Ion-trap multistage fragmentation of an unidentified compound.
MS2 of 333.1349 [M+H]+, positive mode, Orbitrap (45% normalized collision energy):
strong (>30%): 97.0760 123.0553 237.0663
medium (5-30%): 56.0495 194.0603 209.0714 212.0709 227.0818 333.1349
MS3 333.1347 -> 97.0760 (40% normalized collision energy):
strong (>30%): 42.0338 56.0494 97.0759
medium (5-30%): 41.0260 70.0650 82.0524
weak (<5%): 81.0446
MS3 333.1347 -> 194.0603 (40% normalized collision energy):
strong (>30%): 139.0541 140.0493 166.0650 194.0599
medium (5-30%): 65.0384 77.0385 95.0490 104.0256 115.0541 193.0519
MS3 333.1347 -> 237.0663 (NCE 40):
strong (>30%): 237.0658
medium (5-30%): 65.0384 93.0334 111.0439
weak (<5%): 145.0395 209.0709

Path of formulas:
C19H17N4O2+ -(C14H8N2O2)-> C5H9N2+
C19H17N4O2+ -(C6H9N3O)-> C13H8NO+
C19H17N4O2+ -(C5H8N2)-> C14H9N2O2+
What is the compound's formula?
C19H16N4O2
Structure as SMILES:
Cc1cc(C(=O)Nc2cccc(-c3nc4ccccc4o3)c2)n(C)n1
